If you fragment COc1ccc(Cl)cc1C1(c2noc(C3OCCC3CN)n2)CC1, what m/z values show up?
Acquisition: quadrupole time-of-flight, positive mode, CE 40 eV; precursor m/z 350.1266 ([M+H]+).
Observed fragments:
(125.016 100) (C7H6Cl+)
(131.050 18) (C9H7O+)
(146.073 71)
(173.073 17)
(187.088 22)
(188.095 26)
(192.045 18)
(208.043 22)
